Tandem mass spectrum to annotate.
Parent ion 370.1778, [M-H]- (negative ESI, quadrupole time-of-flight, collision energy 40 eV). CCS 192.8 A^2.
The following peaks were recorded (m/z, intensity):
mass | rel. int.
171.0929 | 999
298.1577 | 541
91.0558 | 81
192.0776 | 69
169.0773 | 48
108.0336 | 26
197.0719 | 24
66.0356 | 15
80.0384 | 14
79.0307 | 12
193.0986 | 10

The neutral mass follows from [M-H]- as 370.1778 + 1.0073 = 371.1851 Da.
Formula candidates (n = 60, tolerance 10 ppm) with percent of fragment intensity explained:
C20H25N3O4 +1.5 ppm, 100%
C18H30NO5P -2.9 ppm, 100%
C16H29F3NO3P +3.7 ppm, 100%
C18H22FN7O -5.1 ppm, 100%
Candidate C20H25N3O4 preferred (+1.5 ppm, RDBE 10); candidates such as C18H30NO5P achieve the same coverage only with more heteroatom kinds.
How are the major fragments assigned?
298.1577 C17H20N3O2-, loss of C3H4O2
192.0776 C9H10N3O2-, loss of C11H14O2
171.0929 C11H11N2-, loss of C9H13NO4
169.0773 C11H9N2-, loss of C9H15NO4
91.0558 C7H7-, loss of C13H17N3O4
Verdict: 3-[1-(1-benzyl-5-methyl-1H-pyrazol-4-yl)-N-(oxan-4-yl)formamido]propanoic acid, formula C20H25N3O4, SMILES Cc1c(C(=O)N(CCC(=O)O)C2CCOCC2)cnn1Cc1ccccc1.
